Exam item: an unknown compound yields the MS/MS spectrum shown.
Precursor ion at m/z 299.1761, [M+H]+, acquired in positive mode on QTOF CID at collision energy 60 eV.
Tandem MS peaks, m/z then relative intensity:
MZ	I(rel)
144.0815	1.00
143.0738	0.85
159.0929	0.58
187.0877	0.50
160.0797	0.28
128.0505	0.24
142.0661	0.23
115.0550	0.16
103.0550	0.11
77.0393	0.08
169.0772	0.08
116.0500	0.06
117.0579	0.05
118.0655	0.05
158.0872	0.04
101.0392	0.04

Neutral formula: C18H22N2O2
Structure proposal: Cc1cc(C(=O)NC2CCCC2(C)CO)c2ccccc2n1
